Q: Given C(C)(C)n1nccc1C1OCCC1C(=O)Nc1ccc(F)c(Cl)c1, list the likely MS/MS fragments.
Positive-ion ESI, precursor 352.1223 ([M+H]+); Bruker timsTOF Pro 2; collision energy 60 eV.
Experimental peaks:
INTENSE, > 30 %:
81.045, 92.050, 94.065, 119.061, 121.076
MODERATE, 5–30 %:
65.039, 69.033, 77.038, 80.049, 95.024, 95.063, 106.052, 107.060, 108.068, 109.076, 118.053, 128.991, 144.002, 147.056, 161.065
